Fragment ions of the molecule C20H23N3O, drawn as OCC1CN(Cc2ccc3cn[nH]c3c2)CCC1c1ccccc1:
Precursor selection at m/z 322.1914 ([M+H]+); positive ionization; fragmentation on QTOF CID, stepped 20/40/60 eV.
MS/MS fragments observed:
strong (>30%): 131.061 [C8H7N2+] 322.192 [C20H24N3O+]
medium (5-30%): 77.039 [C6H5+] 103.055 [C8H7+] 104.050 192.139 [C12H18NO+]
weak (<5%): 174.128 [C12H16N+]
CCS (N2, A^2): 182.3
